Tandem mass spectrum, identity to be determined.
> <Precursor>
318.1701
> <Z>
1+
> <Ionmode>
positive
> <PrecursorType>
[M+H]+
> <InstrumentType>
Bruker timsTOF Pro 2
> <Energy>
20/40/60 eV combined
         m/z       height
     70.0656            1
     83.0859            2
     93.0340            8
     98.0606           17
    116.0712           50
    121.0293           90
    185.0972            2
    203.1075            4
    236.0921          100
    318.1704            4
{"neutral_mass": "317.1627", "precursor_ion": "C18H24NO4+", "fragments": "236.0921 C12H14NO4+; 121.0293 C7H5O2+; 116.0712 C5H10NO2+; 98.0606 C5H8NO+; 93.0340 C6H5O+", "formula": "C18H23NO4", "rdbe": "8", "groups": "carboxylic acid; amide; benzene ring; pyrrolidine", "smiles": "C1CCC(Oc2ccccc2C(=O)N2CCC(C(=O)O)C2)CC1", "name": "1-[2-(cyclohexyloxy)benzoyl]pyrrolidine-3-carboxylic acid"}
